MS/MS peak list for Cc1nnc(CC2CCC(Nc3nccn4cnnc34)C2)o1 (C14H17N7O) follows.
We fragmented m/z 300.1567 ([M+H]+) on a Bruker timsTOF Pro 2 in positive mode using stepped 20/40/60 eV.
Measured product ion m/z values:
mz;Abundance
300.157;100
136.062;82
165.103;23
109.051;15
82.040;15
99.056;13
258.147;5
67.055;4
244.120;3
Collision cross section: 166.4
